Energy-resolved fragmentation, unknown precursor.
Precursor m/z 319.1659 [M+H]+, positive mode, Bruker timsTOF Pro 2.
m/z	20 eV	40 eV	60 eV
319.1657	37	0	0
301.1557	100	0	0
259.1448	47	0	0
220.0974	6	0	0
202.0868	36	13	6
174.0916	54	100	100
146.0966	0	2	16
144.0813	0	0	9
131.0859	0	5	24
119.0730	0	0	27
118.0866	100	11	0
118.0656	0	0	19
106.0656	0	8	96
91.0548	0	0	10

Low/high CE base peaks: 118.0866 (C5H12NO2+) / 174.0916 (C11H12NO+).
1. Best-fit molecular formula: C17H22N2O4
2. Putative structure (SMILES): CCN(CCC(=O)O)C(=O)Cc1ccc(N2CCCC2=O)cc1
